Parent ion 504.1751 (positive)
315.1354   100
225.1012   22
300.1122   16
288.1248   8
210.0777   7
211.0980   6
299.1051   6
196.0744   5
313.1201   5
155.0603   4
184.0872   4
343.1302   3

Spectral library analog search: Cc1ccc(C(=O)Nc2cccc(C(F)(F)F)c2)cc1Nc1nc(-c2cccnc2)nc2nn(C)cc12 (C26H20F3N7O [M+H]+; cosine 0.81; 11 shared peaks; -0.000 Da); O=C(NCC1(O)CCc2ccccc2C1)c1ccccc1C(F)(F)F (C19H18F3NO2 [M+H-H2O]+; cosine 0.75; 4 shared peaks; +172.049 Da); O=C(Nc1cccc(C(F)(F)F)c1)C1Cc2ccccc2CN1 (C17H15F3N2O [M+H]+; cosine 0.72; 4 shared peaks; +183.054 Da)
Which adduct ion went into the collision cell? [M+H]+
Which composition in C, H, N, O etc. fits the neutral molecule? C26H20F3N7O
What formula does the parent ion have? C26H21F3N7O+
What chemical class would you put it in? Benzene and substituted derivatives / Anilides
Connectivity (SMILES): C(F)(F)(F)c1cccc(NC(=O)c2ccc(C)c(Nc3nc(-c4cccnc4)nc4c3cnn4C)c2)c1
Any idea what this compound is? NVP-BHG712
Instrument: Orbitrap ID-X
Collision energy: NCE 60
